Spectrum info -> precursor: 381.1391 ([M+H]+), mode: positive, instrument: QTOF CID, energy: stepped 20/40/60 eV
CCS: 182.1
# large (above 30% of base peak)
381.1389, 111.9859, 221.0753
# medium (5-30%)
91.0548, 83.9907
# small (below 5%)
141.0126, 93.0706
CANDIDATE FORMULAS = C20H20N4O2S (+3.0 ppm), C19H22ClF5 (-3.1 ppm), C17H24ClF3N2S (+4.6 ppm); 132 CHNOPSFCl formulas within 10 ppm
FORMULA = C20H20N4O2S
PRECURSOR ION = C20H21N4O2S+
SMILES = O=C(c1ccsn1)N1CC2CCCC2(c2nc(Cc3ccccc3)no2)C1
